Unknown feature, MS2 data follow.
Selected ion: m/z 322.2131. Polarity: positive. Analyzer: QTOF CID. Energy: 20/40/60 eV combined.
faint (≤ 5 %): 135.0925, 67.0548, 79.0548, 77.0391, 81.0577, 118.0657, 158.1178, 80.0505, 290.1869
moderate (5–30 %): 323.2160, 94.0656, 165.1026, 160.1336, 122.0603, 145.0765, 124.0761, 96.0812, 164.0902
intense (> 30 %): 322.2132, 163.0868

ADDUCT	[M+H]+
FORMULA	C17H27N3O3
SMILES	COCC1CN(C(=O)c2cnc(C)nc2C(C)C)CC(C)(C)O1
